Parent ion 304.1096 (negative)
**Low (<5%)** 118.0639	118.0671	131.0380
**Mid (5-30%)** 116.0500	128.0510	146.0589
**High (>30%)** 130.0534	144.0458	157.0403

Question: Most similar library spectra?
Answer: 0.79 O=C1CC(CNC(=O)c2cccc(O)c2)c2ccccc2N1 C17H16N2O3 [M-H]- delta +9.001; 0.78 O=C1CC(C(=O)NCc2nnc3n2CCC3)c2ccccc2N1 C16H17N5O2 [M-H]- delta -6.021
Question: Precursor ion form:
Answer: [M-H]-
Question: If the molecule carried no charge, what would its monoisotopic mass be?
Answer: 305.1164
Question: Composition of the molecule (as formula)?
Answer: C18H15N3O2
Question: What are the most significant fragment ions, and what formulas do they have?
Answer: 157.0403 C9H5N2O-, 146.0589 C9H8NO-, 144.0458 C9H6NO-, 131.0380 C8H5NO-, 130.0534 C8H6N2-, 128.0510 C9H6N-, 116.0500 C8H6N-
Question: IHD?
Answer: 13
Question: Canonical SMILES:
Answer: c1cc2[nH]ccc2cc1NC(=O)C1CC(=O)Nc2ccccc21
Question: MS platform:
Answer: Bruker timsTOF Pro 2
Question: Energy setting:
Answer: 60 eV
Question: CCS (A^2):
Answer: 172.9
